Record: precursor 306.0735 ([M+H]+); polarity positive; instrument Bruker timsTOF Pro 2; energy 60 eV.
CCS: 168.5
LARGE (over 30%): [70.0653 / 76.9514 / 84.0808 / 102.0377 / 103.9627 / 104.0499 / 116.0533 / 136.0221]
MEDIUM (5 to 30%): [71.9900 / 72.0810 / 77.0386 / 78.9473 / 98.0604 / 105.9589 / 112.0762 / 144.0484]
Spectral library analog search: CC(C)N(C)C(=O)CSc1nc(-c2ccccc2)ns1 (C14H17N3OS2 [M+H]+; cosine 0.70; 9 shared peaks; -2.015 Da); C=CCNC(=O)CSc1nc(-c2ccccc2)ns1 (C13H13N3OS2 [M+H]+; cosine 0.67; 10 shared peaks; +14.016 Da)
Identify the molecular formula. C14H15N3OS2
Top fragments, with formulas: 144.0484 C6H10NOS+, 116.0533 C5H10NS+, 102.0377 C4H8NS+, 98.0604 C5H8NO+, 84.0808 C5H10N+, 77.0386 C6H5+, 72.0810 C4H10N+, 70.0653 C4H8N+
What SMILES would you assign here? O=C(CSc1nc(-c2ccccc2)ns1)N1CCCC1
What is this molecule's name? 2-[(3-phenyl-1,2,4-thiadiazol-5-yl)sulfanyl]-1-(pyrrolidin-1-yl)ethan-1-one
